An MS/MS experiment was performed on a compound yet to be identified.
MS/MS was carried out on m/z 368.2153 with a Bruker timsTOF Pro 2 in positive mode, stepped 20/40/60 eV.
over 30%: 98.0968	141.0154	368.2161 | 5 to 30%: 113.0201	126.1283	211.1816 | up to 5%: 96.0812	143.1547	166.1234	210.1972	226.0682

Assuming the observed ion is [M+H]+, M is 368.2153 - 1.0073 = 367.2080 Da.
Within 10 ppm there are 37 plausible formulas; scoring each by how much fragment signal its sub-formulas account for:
C14H25N9O3 0.0 ppm, 100%
C14H33N5O2S2 +1.2 ppm, 97%
C19H27F2N3O2 +2.4 ppm, 100%
C13H29N5O7 +3.6 ppm, 97%
C15H34N3O3PS +5.9 ppm, 100%
Although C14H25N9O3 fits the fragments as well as C19H27F2N3O2 does, the formula is C19H27F2N3O2 (+2.4 ppm, RDBE 7).
Reading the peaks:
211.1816 C12H23N2O+, loss of C7H5F2NO
141.0154 C7H3F2O+, loss of C12H25N3O
126.1283 C8H16N+, loss of C11H12F2N2O2
113.0201 C6H3F2+, loss of C13H25N3O2
98.0968 C6H12N+, loss of C13H16F2N2O2
These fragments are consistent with N-(4-{4-[(dimethylamino)methyl]piperidin-1-yl}-4-oxobutyl)-2,4-difluorobenzamide, C19H27F2N3O2 (CN(C)CC1CCN(C(=O)CCCNC(=O)c2ccc(F)cc2F)CC1).
